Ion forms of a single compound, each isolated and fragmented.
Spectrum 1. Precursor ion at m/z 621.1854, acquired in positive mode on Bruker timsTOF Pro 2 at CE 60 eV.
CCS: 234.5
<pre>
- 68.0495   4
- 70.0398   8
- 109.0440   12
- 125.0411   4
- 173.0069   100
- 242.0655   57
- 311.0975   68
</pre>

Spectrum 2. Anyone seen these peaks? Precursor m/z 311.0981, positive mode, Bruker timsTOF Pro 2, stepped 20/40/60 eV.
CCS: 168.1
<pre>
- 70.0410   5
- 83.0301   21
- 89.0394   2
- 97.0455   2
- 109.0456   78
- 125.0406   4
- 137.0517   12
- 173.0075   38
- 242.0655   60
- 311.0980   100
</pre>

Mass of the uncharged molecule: 310.0891 from 621.1854 as [2M+H]+; 310.0908 from 311.0981 as [M+H]+.
Question: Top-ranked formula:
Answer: C13H15FN4O2S
Question: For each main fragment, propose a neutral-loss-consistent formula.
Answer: from the [2M+H]+ precursor, 311.0975 C13H16FN4O2S+, 173.0069 C7H6FO2S+, 109.0440 C7H6F+, 70.0398 C2H4N3+, 68.0495 C4H6N+
Question: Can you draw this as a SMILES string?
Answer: Cc1ccc(F)c(S(=O)(=O)N2CCC(n3cncn3)C2)c1
Question: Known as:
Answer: 1-[1-(2-fluoro-5-methylbenzenesulfonyl)pyrrolidin-3-yl]-1H-1,2,4-triazole
